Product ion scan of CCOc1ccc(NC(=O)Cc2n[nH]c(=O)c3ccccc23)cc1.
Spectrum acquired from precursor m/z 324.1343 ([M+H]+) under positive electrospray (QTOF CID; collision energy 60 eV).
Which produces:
mz,intensity,formula
77.039,51,C6H5+
102.047,17,C8H6+
103.055,100,C8H7+
108.045,4,C6H6NO+
110.061,2,C6H8NO+
116.050,3,C8H6N+
130.042,6,
131.049,8,
131.061,9,C8H7N2+
159.056,14,C9H7N2O+
